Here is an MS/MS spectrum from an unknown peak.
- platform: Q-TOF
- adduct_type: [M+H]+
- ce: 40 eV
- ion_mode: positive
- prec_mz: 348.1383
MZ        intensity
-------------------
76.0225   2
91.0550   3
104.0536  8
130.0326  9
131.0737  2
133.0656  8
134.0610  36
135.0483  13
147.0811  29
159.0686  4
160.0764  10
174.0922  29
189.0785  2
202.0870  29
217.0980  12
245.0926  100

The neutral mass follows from [M+H]+ as 348.1383 - 1.0073 = 347.1310 Da.
Within 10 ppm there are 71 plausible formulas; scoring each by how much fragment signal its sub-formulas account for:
C17H21N3O3S +1.9 ppm, 100%
C13H25F3NO2PS +4.2 ppm, 99%
C11H22N7O2PS +4.9 ppm, 100%
Tied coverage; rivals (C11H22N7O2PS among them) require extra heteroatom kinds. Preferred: C17H21N3O3S, +1.9 ppm, RDBE 9.
Assigned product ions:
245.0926 C13H13N2O3+, loss of C4H9NS
217.0980 C12H13N2O2+, loss of C5H9NOS
202.0870 C12H12NO2+, loss of C5H10N2OS
174.0922 C11H12NO+, loss of C6H10N2O2S
160.0764 C10H10NO+, loss of C7H12N2O2S
134.0610 C8H8NO+, loss of C9H14N2O2S
130.0326 C5H8NOS+, loss of C12H14N2O2
Hence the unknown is COc1ccc(-c2nc(CCNC(=O)N3CCSCC3)co2)cc1, corresponding to C17H21N3O3S.
